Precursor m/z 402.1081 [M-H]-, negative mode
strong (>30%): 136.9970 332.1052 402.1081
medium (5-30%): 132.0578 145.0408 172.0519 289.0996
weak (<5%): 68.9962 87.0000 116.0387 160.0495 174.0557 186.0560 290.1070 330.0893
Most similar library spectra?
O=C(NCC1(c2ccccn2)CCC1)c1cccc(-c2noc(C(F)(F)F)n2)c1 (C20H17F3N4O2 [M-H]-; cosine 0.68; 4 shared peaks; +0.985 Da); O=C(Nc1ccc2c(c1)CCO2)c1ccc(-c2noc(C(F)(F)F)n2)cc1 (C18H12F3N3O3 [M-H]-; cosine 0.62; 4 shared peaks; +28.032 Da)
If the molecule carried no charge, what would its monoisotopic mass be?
403.1144
Possible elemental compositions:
C20H16F3N3O3 (+2.5 ppm), C11H23Cl2N7O5 (+4.0 ppm), C23H15F2N3O2 (+5.3 ppm); 164 CHNOPSFCl formulas within 10 ppm
Suggest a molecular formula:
C20H16F3N3O3
Assign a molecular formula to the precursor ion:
C20H15F3N3O3-
What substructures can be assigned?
amide; phenol; benzene ring; pyrrolidine; trifluoromethyl
Molecular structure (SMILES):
O=C(c1cccc(-c2noc(C(F)(F)F)n2)c1)N1CCCC1c1ccc(O)cc1
Instrument:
Bruker timsTOF Pro 2
Collision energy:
stepped 20/40/60 eV
Collision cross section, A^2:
183.0
